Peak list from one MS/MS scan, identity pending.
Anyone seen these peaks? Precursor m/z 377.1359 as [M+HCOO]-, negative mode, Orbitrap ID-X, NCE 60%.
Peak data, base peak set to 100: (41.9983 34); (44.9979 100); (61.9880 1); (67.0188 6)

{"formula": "C17H20N2O5", "smiles": "C(CNC(=O)c1cc(OC)cc(OC)c1)CNC(=O)c1ccco1"}
